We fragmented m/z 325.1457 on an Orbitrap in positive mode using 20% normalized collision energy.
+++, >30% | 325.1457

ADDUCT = [M+H]+
FORMULA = C18H17FN4O
RDBE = 12
